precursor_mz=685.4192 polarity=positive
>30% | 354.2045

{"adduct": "[2M+Na]+", "formula": "C20H29NO3", "fragments": "354.2045 C20H29NNaO3+", "instrument": "Bruker timsTOF Pro 2", "collision_energy": "20 eV", "ccs": "251.4"}
